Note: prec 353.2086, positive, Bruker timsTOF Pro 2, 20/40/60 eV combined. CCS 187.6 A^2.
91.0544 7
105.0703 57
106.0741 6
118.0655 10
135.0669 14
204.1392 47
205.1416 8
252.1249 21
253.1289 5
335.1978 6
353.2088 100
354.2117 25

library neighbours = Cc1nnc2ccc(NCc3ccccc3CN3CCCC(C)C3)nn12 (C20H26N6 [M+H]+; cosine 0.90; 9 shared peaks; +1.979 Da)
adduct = [M+H]+
formula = C19H24N6O
precursor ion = C19H25N6O+
fragments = 252.1249 C14H14N5+; 204.1392 C13H18NO+; 135.0669 C6H7N4+; 118.0655 C8H8N+; 105.0703 C8H9+
smiles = Cc1nnc2ccc(NCc3ccccc3CN3CCC(O)CC3)nn12
name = 1-({2-[({3-methyl-[1,2,4]triazolo[4,3-b]pyridazin-6-yl}amino)methyl]phenyl}methyl)piperidin-4-ol
